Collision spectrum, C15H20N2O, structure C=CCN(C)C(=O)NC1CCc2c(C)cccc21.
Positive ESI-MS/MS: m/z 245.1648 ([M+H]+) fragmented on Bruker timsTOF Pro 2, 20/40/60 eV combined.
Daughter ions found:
m/e;Height;annotation
72.081;6;C4H10N+
91.055;30;C7H7+
115.055;19;C9H7+
115.087;20;C5H11N2O+
116.062;21;C9H8+
128.063;3;C10H8+
129.070;8;C10H9+
131.086;100;C10H11+
Ion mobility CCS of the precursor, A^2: 156.4
